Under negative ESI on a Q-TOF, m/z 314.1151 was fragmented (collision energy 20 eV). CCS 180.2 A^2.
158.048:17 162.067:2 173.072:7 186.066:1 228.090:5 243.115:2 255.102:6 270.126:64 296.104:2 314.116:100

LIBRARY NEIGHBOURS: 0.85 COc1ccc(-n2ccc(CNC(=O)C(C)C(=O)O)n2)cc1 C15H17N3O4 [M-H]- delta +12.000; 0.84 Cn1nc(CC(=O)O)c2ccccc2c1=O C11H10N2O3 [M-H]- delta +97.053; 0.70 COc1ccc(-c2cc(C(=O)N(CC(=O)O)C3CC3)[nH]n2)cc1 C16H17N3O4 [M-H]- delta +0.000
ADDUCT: [M-H]-
FORMULA: C16H17N3O4
FRAGMENTS: 270.126 C15H16N3O2-, 173.072 C10H9N2O-, 158.048 C9H6N2O-
SMILES: COc1ccc(-n2ccc(CNC(=O)C3CC3C(=O)O)n2)cc1
